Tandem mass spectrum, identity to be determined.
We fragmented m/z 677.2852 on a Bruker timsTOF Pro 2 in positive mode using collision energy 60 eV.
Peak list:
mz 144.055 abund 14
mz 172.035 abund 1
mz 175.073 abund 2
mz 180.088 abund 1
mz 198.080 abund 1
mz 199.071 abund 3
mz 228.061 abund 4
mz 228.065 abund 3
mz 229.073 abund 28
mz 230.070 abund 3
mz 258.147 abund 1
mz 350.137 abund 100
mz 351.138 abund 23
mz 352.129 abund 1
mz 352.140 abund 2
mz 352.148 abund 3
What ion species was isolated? [2M+Na]+. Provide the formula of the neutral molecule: C19H21NO4. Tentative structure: Cc1ccc(OC(C)C(=O)NCc2ccc3c(c2)OCO3)cc1C.
